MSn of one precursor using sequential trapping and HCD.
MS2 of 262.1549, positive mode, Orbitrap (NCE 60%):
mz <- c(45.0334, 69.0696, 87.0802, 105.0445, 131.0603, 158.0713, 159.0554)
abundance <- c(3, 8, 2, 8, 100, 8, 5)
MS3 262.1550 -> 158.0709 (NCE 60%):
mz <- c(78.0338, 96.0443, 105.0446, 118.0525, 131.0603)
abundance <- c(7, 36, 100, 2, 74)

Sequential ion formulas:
C14H20N3O2+ -(C5H12O2)-> C9H8N3+
Question: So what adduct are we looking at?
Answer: [M+H]+
Question: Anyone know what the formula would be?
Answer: C14H19N3O2
Question: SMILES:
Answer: CC(O)C(C)(C)NC(=O)Cc1cn2ccccc2n1
